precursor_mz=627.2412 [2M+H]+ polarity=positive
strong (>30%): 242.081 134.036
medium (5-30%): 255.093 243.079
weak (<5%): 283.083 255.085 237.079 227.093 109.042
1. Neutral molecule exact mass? 313.1175
2. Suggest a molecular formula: C15H15N5O3
3. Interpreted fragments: 227.093 C12H11N4O+; 134.036 C6H4N3O+
4. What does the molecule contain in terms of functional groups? amide, nitrile, benzene ring, pyrazole
5. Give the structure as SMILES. CNC(=O)COc1ccc(NC(=O)c2ccn(CC#N)n2)cc1
6. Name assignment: 1-(cyanomethyl)-N-{4-[(methylcarbamoyl)methoxy]phenyl}-1H-pyrazole-3-carboxamide
7. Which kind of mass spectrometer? Bruker timsTOF Pro 2
8. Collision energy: 60 eV
9. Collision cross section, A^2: 241.6
